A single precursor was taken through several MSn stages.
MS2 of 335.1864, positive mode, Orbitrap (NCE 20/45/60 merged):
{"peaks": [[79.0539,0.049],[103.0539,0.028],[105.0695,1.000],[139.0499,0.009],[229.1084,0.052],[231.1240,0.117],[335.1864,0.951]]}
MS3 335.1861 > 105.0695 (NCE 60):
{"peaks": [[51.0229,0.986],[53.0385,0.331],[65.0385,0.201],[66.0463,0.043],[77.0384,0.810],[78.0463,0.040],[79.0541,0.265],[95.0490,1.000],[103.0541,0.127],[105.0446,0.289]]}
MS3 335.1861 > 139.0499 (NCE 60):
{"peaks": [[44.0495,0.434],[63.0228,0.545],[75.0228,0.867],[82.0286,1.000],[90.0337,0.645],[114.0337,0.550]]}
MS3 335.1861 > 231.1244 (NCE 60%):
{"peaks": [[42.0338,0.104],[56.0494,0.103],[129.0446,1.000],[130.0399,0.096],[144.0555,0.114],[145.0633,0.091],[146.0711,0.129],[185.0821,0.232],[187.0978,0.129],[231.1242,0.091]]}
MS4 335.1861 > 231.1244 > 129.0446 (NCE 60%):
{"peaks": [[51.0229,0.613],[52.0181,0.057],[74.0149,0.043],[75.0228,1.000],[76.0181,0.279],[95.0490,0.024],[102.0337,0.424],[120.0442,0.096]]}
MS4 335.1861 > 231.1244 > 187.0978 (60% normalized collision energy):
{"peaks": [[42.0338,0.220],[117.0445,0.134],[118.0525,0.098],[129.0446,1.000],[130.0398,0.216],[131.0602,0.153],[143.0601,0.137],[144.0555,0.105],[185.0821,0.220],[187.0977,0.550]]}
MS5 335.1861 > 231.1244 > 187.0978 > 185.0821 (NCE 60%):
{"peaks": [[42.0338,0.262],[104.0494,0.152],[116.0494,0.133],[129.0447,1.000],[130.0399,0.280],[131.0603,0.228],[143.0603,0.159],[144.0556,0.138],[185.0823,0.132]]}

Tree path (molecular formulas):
C20H23N4O+ -(C12H14N4O)-> C8H9+
C20H23N4O+ -(C8H8)-> C12H15N4O+ -(C4H10N2O)-> C8H5N2+
C20H23N4O+ -(C8H8)-> C12H15N4O+ -(C2H4O)-> C10H11N4+ -(H2)-> C10H9N4+
Adduct: [M+H]+
Formula: C20H22N4O
Smiles: Cc1ccc(CNc2nnc(N3CCOCC3)c3ccccc23)cc1
Name: N-[(4-METHYLPHENYL)METHYL]-4-(MORPHOLIN-4-YL)PHTHALAZIN-1-AMINE
